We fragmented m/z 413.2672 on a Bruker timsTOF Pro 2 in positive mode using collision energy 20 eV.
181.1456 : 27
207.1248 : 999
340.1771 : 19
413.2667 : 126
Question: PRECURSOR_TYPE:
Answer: [M+H]+
Question: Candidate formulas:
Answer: C22H32N6O2 (+3.0 ppm), C17H32F4N6O (+6.2 ppm), C19H33F5N4 (-6.3 ppm); 56 CHNOPSFCl formulas within 10 ppm
Question: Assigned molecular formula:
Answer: C22H32N6O2
Question: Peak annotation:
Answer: 207.1248 C10H15N4O+
Question: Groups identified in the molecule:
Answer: amide; urea; benzene ring
Question: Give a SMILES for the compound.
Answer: CCN(CC)C(=O)C(NC(=O)NCCc1nnc2n1CCCCC2)c1ccccc1
